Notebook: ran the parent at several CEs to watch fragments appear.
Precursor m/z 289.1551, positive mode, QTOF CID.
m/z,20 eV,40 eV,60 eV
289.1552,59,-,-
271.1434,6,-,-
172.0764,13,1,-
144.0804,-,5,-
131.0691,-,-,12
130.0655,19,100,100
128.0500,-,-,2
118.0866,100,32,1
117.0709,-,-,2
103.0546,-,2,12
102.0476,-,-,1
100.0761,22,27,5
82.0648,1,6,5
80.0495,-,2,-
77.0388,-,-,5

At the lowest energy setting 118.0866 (C5H12NO2+) is the base peak; at the highest, 130.0655 (C9H8N+) is.
Ionization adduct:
[M+H]+
Product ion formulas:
172.0764 C11H10NO+, 130.0655 C9H8N+, 118.0866 C5H12NO2+, 100.0761 C5H10NO+
Formula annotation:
C16H20N2O3
Structure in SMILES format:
O=C(CCc1ccc2[nH]ccc2c1)N1CC(O)CC1CO
